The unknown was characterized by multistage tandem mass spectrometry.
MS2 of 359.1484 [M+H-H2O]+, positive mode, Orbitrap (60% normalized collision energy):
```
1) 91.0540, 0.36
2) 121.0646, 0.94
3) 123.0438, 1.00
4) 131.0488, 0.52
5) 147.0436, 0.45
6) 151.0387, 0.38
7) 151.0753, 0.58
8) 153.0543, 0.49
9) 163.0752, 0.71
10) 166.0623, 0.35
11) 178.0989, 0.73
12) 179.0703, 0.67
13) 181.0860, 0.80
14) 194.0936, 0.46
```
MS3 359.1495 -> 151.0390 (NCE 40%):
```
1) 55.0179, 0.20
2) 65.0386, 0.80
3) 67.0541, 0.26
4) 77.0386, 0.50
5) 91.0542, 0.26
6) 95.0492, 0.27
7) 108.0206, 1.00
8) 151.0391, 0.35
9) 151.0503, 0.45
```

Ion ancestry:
C20H23O6+ -(C12H16O3)-> C8H7O3+
State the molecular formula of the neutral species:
C20H24O7
Propose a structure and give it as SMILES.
COc1cc(C(=O)O)ccc1OC(C)Cc1cc(OC)c(OC)c(OC)c1
